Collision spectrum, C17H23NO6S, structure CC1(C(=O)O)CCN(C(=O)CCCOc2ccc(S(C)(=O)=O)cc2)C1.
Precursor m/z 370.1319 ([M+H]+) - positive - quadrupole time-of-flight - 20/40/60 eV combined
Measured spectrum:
# w (≤ 5 %)
82.0656 [C5H8N+] / 110.0608 [C6H8NO+] / 152.1075 [C9H14NO+] / 173.0274 [C7H9O3S+] / 241.0530 [C11H13O4S+]
# m (5–30 %)
112.0762 [C6H10NO+] / 128.0711 [C6H10NO2+] / 324.1271 [C16H22NO4S+]
# s (> 30 %)
84.0813 [C5H10N+] / 130.0867 [C6H12NO2+] / 198.1128 [C10H16NO3+] / 370.1324 [C17H24NO6S+]
CCS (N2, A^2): 179.4
